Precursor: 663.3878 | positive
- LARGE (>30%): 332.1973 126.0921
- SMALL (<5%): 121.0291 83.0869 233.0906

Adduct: [2M+H]+
Formula: C18H25N3O3
Fragments: 332.1973 C18H26N3O3+, 126.0921 C7H12NO+
Smiles: CC1CCN(C(=O)N2CCN(C(=O)c3cccc(O)c3)CC2)CC1
Instrument: Bruker timsTOF Pro 2
Collision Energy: stepped 20/40/60 eV
Ccs: 251.1
